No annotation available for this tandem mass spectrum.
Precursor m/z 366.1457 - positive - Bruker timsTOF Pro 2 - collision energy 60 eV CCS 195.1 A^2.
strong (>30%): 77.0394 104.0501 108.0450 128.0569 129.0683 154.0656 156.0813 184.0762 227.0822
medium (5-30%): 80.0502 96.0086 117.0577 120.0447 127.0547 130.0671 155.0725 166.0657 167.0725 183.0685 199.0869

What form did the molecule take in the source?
[M+H]+
Neutral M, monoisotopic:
365.1376
Elemental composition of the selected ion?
C20H20N3O4+
Assign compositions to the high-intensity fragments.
184.0762 C12H10NO+; 156.0813 C11H10N+; 128.0569 C5H8N2O2+; 104.0501 C7H6N+; 77.0394 C6H5+
Which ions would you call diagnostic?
77.0394 = phenyl
Anyone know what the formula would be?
C20H19N3O4
Equivalents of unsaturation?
13
Molecular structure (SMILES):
O=C(NCc1ccc(Oc2ccccc2)nc1)c1ncoc1C1CCCO1
Name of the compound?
5-(oxolan-2-yl)-N-[(6-phenoxypyridin-3-yl)methyl]-1,3-oxazole-4-carboxamide
